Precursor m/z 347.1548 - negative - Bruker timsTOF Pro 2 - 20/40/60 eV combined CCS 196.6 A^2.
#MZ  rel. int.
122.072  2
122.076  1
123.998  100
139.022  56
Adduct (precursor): [M-H]-. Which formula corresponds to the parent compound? C17H24N4O2S. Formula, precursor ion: C17H23N4O2S-. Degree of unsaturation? 8. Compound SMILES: CSc1ccc(OCCN2CC(O)CC2c2n[nH]c(CC)n2)cc1.
